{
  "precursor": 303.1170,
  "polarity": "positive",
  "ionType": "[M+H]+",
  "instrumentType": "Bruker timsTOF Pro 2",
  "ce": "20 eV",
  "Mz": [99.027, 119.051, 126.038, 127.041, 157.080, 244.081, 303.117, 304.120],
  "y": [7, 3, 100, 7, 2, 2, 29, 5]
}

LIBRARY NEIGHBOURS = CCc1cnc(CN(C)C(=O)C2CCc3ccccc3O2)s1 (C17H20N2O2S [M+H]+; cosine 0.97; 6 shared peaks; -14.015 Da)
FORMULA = C16H18N2O2S
FRAGMENTS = 126.038 C6H8NS+
RDBE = 9
SMILES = CCc1cnc(CN(C)C(=O)C2Cc3ccccc3O2)s1
